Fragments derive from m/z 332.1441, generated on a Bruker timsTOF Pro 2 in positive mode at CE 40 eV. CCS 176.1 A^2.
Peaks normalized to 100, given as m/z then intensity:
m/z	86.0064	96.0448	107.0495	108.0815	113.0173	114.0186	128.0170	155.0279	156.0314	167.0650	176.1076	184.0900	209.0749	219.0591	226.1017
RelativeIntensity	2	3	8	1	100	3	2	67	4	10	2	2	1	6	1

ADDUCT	[M+H]+
FORMULA	C17H21N3O2S
SMILES	s1cc(CN2Cc3ccccc3OC(C)(C)C2)nc1NC(C)=O
